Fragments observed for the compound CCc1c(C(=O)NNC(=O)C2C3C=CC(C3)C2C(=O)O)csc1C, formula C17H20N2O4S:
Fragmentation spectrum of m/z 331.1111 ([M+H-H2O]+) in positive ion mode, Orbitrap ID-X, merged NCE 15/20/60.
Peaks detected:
S (over 30%): m/z 153.0370
M (5 to 30%): m/z 125.0419, 97.0105, 135.0263, 91.0540
W (up to 5%): m/z 111.0262, 58.9948
